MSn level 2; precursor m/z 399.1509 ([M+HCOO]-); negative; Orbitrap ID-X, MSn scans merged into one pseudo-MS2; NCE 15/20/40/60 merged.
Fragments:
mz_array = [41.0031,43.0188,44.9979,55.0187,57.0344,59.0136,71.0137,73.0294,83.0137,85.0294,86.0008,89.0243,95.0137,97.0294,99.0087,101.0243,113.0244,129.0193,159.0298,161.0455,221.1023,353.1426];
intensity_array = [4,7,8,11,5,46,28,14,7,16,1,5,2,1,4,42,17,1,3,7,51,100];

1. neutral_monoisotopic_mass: 354.1526
2. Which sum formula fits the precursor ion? C15H27O12-
3. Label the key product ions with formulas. 221.1023 C9H17O6-; 101.0243 C4H5O3-; 59.0136 C2H3O2-
4. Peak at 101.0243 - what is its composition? C4H5O3-
5. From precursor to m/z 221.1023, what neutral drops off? C6H10O6
6. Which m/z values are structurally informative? 113.0244 = hexuronic-acid or hexose ring fragment; 59.0136 = acetate or sugar cross-ring ion
7. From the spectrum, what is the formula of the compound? C14H26O10
8. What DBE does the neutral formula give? 2
9. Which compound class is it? Carbohydrates and carbohydrate conjugates
10. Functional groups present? alcohol, glycoside
11. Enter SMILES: CCCOC1OC(CO)C(O)C(O)C1OC1OCC(O)C(O)C1O
